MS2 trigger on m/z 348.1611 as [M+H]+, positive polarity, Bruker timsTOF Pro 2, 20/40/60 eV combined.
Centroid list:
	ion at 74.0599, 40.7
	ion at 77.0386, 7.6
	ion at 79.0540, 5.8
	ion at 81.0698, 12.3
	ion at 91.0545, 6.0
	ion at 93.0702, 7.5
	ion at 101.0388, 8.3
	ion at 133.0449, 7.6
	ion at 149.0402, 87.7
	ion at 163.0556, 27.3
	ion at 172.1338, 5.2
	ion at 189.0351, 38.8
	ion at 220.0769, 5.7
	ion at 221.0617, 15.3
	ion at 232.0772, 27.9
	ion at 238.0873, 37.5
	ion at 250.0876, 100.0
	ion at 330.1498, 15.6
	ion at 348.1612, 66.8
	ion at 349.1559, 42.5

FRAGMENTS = 330.1498 C19H21FNO3+; 250.0876 C13H13FNO3+; 238.0873 C12H13FNO3+; 232.0772 C13H11FNO2+; 221.0617 C12H10FO3+; 189.0351 C11H6FO2+; 149.0402 C9H6FO+; 74.0599 C3H8NO+
NEUTRAL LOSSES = H2O (water) to 330.1498
FORMULA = C19H22FNO4
RDBE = 9
GROUPS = amide; benzene ring; furan; aryl fluoride
SMILES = O=C(Cc1coc2cc(F)ccc12)N1CCOC2(CCOCC2)CC1
NAME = 1-{3,7-dioxa-10-azaspiro[5.6]dodecan-10-yl}-2-(6-fluoro-1-benzofuran-3-yl)ethan-1-one
